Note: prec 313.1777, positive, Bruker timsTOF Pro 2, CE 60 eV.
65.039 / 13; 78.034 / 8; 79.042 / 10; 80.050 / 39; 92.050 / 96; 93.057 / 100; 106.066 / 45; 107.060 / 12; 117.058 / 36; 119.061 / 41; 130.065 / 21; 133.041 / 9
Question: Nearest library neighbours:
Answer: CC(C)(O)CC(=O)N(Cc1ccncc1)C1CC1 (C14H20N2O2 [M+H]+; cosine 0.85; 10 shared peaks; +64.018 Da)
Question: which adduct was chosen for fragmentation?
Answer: [M+H]+
Question: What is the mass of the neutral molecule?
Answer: 312.1699
Question: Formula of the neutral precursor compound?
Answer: C16H20N6O
Question: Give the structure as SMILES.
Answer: O=C(C1CCc2nnnn2CC1)N(Cc1ccncc1)C1CC1
Question: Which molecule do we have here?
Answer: N-cyclopropyl-N-[(pyridin-4-yl)methyl]-5H,6H,7H,8H,9H-[1,2,3,4]tetrazolo[1,5-a]azepine-7-carboxamide
